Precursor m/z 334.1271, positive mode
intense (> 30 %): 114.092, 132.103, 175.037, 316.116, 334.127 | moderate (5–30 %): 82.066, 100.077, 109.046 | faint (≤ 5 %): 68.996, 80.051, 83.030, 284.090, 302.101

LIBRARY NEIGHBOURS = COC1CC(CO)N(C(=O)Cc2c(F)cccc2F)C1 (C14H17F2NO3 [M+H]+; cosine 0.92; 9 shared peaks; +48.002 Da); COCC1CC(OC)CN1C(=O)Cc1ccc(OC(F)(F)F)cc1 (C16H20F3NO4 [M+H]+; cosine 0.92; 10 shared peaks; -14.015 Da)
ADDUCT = [M+H]+
FORMULA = C15H18F3NO4
SMILES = COC1CC(CO)N(C(=O)Cc2ccc(OC(F)(F)F)cc2)C1
INSTRUMENT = Bruker timsTOF Pro 2
COLLISION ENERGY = stepped 20/40/60 eV
CCS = 173.2
